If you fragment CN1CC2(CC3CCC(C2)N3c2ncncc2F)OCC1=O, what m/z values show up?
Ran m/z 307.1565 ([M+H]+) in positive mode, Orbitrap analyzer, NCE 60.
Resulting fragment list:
**large (30-100%)** 105.0697 / 114.0461 / 307.1567
**medium (5-30%)** 44.0494 / 67.0541 / 79.0541 / 95.0854 / 98.0599 / 126.0458 / 126.0549 / 136.1120 / 180.0931
